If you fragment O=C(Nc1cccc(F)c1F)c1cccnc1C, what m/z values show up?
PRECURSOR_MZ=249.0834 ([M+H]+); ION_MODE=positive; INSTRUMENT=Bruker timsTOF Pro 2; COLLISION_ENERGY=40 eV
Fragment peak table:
[120.045:35] C7H6NO+
[94.065:10] C6H8N+
[92.050:100] C6H6N+
[78.035:3]
[65.040:5]
